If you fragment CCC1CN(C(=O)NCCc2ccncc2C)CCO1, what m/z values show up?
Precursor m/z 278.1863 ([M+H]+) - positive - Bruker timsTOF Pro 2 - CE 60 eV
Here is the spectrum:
65.0388=0.02
77.0389=0.15
80.0494=0.04
91.0548=0.11
92.0507=0.12
104.0498=0.07
105.0578=0.05
118.0662=0.14
120.0815=1.00
CCS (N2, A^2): 169.4
